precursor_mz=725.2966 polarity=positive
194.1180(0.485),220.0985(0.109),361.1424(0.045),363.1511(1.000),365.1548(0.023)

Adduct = [2M+H]+
Formula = C19H20F2N2O3
Fragments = 363.1511 C19H21F2N2O3+; 194.1180 C11H16NO2+
Smiles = COc1cc2c(cc1OC)CN(C(=O)NCc1cc(F)ccc1F)CC2
Name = N-[(2,5-difluorophenyl)methyl]-6,7-dimethoxy-1,2,3,4-tetrahydroisoquinoline-2-carboxamide
Instrument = Bruker timsTOF Pro 2
Collision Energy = 40 eV
Ccs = 253.8
